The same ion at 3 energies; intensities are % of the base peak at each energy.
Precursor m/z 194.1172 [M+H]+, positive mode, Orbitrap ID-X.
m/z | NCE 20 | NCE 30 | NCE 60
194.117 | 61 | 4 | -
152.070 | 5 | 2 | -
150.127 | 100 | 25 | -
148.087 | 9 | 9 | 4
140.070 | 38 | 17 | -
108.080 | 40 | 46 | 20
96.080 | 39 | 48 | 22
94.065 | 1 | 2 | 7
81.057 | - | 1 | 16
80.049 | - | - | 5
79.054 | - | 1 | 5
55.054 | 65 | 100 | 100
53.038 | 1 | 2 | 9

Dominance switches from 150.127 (C10H16N+) to 55.054 (C4H7+) across the collision energy range.
formula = C11H15NO2
smiles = Cc1cc(C(=O)O)c(C)n1CC1CC1
